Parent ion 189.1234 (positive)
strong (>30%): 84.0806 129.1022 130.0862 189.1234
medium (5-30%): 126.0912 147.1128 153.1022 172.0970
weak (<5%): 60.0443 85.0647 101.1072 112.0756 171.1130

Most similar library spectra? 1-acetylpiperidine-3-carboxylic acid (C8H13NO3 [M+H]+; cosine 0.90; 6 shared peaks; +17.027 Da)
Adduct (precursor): [M+H]+
Neutral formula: C8H16N2O3
Peak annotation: 172.0970 C8H14NO3+, 153.1022 C8H13N2O+, 147.1128 C6H15N2O2+, 130.0862 C6H12NO2+, 129.1022 C6H13N2O+, 126.0912 C7H12NO+, 101.1072 C5H13N2+, 84.0806 C5H10N+
Parent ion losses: H3N (ammonia) to 172.0970, H4O2 (two waters) to 153.1022, C2H2O (ketene) to 147.1128
What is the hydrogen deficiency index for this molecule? 2
Identify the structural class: Carboxylic acids and derivatives
Top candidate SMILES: CC(=O)NC(CCCCN)C(=O)O
Which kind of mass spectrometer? Orbitrap ID-X
Energy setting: NCE 20%
